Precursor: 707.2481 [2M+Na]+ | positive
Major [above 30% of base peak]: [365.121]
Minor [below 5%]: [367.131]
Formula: C15H17F3N4O2
Instrument: Bruker timsTOF Pro 2
Collision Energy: 20 eV
Ccs: 250.9
